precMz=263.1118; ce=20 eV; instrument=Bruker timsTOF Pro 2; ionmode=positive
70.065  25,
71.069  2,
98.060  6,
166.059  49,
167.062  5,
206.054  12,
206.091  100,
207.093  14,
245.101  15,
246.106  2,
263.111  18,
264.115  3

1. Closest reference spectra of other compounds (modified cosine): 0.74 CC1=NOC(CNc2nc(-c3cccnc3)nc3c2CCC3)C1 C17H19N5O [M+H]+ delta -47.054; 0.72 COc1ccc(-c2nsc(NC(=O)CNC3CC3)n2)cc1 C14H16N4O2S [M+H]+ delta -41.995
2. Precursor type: [M+H]+
3. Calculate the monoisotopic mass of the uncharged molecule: 262.1041
4. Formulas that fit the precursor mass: C10H13F3N4O (+1.4 ppm), C8H10N10O (+2.4 ppm), C7H15ClN8O (-4.6 ppm), C9H18ClF3N2O (-5.5 ppm); 16 CHNOPSFCl formulas within 10 ppm
5. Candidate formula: C10H13F3N4O
6. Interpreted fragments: 245.101 C10H12F3N4+, 166.059 C5H7F3N3+, 70.065 C4H8N+
7. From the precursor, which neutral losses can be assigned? H2O (water) to 245.101
8. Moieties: amide, secondary amine, pyrazole, trifluoromethyl
9. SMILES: O=C(CNC1CC1)Nc1ccn(CC(F)(F)F)n1
